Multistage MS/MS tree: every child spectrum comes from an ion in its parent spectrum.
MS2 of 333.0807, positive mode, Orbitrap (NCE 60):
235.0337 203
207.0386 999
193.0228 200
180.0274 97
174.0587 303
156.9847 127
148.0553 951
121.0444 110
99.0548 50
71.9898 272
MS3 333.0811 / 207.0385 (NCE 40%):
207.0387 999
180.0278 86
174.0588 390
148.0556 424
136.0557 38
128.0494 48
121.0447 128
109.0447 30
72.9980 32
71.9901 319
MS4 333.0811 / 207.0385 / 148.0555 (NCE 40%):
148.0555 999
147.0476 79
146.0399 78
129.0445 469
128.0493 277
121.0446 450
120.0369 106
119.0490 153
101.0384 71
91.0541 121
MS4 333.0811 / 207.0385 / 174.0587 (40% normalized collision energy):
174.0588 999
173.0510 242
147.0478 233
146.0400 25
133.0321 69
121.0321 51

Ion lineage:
C15H14FN4O2S+, minus C5H6N2O2 gives C10H8FN2S+, minus CHNS gives C9H7FN+
C15H14FN4O2S+, minus C5H6N2O2 gives C10H8FN2S+, minus HS gives C10H7FN2+
{"adduct": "[M+H]+", "formula": "C15H13FN4O2S", "smiles": "c1c(NC(=O)CSc2nccn2-c2ccc(F)cc2)noc1C"}
